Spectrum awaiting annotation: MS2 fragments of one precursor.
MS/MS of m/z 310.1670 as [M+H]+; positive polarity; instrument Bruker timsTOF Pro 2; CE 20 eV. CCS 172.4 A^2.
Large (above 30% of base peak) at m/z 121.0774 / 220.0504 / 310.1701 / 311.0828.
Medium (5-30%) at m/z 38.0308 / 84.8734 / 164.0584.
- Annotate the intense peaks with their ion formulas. 121.0774 C7H9N2+
- From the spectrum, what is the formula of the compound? C17H19N5O
- Calc. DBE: 11
- Which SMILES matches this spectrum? Cc1cnn(CC2CN(c3ccnc4ccncc34)CCO2)c1
- What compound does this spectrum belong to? 4-{2-[(4-methyl-1H-pyrazol-1-yl)methyl]morpholin-4-yl}-1,6-naphthyridine
